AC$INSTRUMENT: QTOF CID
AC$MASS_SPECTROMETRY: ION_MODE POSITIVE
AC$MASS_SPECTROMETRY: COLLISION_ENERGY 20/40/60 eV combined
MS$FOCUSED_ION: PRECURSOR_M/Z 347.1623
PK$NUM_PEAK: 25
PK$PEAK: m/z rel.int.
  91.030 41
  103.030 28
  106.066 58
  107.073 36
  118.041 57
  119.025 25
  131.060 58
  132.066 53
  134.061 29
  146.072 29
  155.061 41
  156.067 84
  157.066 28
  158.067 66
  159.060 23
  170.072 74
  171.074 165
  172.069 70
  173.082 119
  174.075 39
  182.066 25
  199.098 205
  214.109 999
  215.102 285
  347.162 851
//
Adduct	[M+H]+
Formula	C19H18N6O
Groups	pyridine, pyrazole
Smiles	Cc1ccc(Cc2nc(-c3ccc(-n4nc(C)cc4C)nc3)no2)cn1
